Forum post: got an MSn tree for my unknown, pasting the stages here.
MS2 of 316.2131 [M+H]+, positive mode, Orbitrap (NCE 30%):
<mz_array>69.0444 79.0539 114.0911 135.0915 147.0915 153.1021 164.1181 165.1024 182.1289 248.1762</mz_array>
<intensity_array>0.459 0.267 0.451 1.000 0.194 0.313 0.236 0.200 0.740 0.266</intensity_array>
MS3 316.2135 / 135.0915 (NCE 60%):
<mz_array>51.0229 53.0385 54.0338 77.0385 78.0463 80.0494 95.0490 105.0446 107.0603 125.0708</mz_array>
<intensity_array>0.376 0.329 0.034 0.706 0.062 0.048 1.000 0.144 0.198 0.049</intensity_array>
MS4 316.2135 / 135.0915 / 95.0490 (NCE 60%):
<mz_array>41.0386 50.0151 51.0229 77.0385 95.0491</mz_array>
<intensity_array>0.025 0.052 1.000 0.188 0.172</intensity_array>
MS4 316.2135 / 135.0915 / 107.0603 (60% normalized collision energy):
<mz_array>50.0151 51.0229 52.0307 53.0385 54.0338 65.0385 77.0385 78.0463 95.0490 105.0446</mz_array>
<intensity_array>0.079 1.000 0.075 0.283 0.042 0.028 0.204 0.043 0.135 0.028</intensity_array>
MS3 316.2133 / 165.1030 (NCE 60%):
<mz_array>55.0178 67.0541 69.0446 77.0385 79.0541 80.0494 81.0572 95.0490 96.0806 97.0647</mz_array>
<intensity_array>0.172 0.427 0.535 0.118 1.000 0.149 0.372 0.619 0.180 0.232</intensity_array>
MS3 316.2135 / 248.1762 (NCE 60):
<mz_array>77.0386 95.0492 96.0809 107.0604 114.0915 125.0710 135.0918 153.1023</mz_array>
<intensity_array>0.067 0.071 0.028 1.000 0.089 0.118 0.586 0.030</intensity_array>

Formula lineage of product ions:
C17H26N5O+, minus C9H15N3O gives C8H11N2+, minus C2H4 gives C6H7N2+
C17H26N5O+, minus C8H13N3 gives C9H13N2O+
C17H26N5O+, minus C3H4N2 gives C14H22N3O+
1. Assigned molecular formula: C17H25N5O
2. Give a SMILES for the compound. OC1CC(Cn2cccn2)CC1NCc1cc(C2CCC2)[nH]n1
